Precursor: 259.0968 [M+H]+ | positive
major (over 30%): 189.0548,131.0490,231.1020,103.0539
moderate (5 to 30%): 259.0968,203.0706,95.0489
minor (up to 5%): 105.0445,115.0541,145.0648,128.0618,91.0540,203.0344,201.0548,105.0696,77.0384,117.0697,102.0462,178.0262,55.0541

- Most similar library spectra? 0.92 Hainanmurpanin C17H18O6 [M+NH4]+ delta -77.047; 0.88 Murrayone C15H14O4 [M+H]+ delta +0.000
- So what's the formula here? C15H14O4
- Structural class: Phenylpropanoids and polyketides > Coumarins and derivatives
- Biosynthetic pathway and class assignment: Shikimates and Phenylpropanoids / Coumarins / Simple coumarins
- Candidate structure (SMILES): COc1ccc2ccc(=O)oc2c1C(C=O)=C(C)C
- What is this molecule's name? Murralongin
- Which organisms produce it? Murraya paniculata, Murraya gleniei, Phebalium filifolium, Leionema ralstonii, among others
- Instrument: Orbitrap ID-X
- Which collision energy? merged NCE 15/20/60
